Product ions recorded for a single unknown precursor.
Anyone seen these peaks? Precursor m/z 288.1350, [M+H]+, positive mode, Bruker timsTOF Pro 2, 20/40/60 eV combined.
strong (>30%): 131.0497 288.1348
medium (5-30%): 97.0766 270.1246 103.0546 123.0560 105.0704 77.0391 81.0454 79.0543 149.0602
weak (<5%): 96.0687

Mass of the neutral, [M+H]+ basis: 288.1350 - 1.0073 = 287.1277 Da
Formula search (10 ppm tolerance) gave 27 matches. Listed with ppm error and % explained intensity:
C15H17N3O3 +2.5 ppm, 100%
C9H18N7O2P +6.1 ppm, 100%
C8H14FN9O2 +7.9 ppm, 100%
C15H20ClF2N +8.7 ppm, 62%
Rather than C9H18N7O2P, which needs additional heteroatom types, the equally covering C15H17N3O3 is selected (+2.5 ppm, RDBE 9).
Taking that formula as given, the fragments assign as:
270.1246 C15H16N3O2+, loss of water (H2O)
131.0497 C9H7O+, loss of C6H11N3O2
123.0560 C6H7N2O+, loss of C9H11NO2
105.0704 C8H9+, loss of C7H9N3O3
103.0546 C8H7+, loss of C7H11N3O3
97.0766 C5H9N2+, loss of C10H9NO3
81.0454 C4H5N2+, loss of C11H13NO3
79.0543 C6H7+, loss of C9H11N3O3
77.0391 C6H5+, loss of C9H13N3O3; phenyl
Putative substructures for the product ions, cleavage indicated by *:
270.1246 *C(=O)c1ccc(CCNC(=O)c2cc(C)nn2C)cc1
131.0497 *CCc1ccc(C(*)=O)cc1
123.0560 *C(=O)c1cc(C)nn1C
105.0704 *CCc1ccc(*)cc1
The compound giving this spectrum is 4-{2-[(1,3-dimethyl-1H-pyrazol-5-yl)formamido]ethyl}benzoic acid, C15H17N3O3, SMILES n1(C)nc(C)cc1C(=O)NCCc1ccc(C(=O)O)cc1.
